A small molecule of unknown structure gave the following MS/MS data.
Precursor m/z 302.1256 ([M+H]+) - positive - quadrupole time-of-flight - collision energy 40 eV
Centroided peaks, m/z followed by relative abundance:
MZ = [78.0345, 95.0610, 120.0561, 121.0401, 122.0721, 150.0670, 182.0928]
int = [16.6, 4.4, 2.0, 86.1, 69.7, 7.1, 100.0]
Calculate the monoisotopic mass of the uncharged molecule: 301.1175. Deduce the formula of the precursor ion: C14H16N5O3+. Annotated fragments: 182.0928 C8H12N3O2+, 122.0721 C6H8N3+, 121.0401 C6H5N2O+. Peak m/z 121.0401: C6H5N2O+. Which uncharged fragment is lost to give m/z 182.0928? C6H4N2O. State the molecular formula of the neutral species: C14H15N5O3. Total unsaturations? 10. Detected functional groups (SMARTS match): ester, amide, methoxy, pyridine. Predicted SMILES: n12c(nnc1C(=O)Nc1ccccn1)CC(C(=O)OC)CC2.
